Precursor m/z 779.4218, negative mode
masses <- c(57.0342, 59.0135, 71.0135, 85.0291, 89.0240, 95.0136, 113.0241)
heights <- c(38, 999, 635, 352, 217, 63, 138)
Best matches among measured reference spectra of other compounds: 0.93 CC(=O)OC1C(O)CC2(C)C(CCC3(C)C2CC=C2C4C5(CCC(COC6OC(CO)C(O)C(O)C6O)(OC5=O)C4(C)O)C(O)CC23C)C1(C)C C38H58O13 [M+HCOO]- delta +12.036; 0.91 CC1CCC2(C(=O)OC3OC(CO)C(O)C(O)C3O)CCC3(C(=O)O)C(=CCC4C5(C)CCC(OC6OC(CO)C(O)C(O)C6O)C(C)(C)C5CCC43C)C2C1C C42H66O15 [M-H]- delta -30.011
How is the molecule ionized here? [M-H]-
Deduce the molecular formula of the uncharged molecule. C41H64O14
Composition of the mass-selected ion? C41H63O14-
In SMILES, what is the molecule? CC1(C)CCC2(C(=O)O)CCC3(C)C(=CCC4C5(C)CCC(OC6OC(C(=O)O)C(OC7OCC(O)C(O)C7O)C(O)C6O)C(C)(C)C5CCC43C)C2C1O
Instrument: Orbitrap ID-X
CE: NCE 60
